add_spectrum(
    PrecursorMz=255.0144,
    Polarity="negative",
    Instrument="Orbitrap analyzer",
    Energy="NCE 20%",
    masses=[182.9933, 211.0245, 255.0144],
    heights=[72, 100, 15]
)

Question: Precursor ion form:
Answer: [M-H]-
Question: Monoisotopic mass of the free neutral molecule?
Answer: 256.0226
Question: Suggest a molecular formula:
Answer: C8H8ClF3N2O2
Question: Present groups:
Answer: carboxylic acid; pyrazole; trifluoromethyl; aryl chloride
Question: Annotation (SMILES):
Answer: c1(Cl)c(C(F)(F)F)nn(C(C)C(=O)O)c1C
